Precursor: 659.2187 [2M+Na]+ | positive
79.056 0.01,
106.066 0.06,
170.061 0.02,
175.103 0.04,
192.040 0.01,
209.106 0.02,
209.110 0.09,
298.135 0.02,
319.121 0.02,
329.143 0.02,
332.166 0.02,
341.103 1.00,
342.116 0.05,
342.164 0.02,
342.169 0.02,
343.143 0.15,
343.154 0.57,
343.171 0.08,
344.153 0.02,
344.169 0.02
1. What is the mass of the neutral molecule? 318.1150
2. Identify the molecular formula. C15H18N4O2S
3. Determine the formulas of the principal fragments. 106.066 C7H8N+
4. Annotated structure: Cc1cnn(C2CCCN(C(=O)c3ccc(C(N)=O)s3)C2)c1
5. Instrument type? Bruker timsTOF Pro 2
6. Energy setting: 20/40/60 eV combined
7. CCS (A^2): 243.4
